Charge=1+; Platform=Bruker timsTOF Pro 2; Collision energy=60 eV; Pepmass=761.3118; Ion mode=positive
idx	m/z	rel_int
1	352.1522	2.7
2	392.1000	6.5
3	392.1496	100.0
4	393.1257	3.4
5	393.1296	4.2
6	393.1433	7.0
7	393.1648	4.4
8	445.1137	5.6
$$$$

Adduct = [2M+Na]+
Neutral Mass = 369.1601
Formula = C19H20FN5O2
Fragments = 392.1496 C19H20FN5NaO2+
